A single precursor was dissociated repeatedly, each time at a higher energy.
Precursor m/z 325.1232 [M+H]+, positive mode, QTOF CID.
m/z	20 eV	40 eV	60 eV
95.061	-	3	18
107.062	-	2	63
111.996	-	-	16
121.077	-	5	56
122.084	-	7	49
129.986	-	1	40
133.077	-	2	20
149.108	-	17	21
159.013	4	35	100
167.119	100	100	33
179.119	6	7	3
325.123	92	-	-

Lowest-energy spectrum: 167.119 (C9H15N2O+) on top. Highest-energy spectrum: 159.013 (C6H5ClFN2+) on top.
Formula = C15H18ClFN4O
Smiles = Cn1ccnc1C1OCCCC1CNc1ncc(Cl)cc1F
Name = 5-chloro-3-fluoro-N-{[(2R,3S)-2-(1-methyl-1H-imidazol-2-yl)oxan-3-yl]methyl}pyridin-2-amine
